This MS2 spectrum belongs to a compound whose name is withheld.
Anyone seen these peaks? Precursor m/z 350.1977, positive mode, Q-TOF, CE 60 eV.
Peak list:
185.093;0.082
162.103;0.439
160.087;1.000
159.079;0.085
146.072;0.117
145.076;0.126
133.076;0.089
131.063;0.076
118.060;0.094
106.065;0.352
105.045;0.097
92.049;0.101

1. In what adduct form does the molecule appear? [M+H]+
2. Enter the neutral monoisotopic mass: 349.1903
3. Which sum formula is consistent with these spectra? C20H23N5O
4. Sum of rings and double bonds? 12
5. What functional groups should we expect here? amide; tertiary amine; benzene ring; pyridine; pyrazole
6. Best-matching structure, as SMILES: C(N)(=O)c1ccc(CN(Cc2cnc3c(c2)c(C)nn3C)C2CC2)cc1
